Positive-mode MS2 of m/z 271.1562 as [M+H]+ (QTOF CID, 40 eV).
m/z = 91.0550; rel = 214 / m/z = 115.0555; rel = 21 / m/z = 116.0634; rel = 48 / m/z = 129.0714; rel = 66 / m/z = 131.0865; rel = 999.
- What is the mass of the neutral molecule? 270.1481
- Give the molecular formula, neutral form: C15H18N4O
- What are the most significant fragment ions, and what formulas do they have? 131.0865 C10H11+; 129.0714 C10H9+; 116.0634 C9H8+; 91.0550 C7H7+
- Candidate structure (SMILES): c12ccccc1CC(NC(=O)CCn1ccnn1)CC2
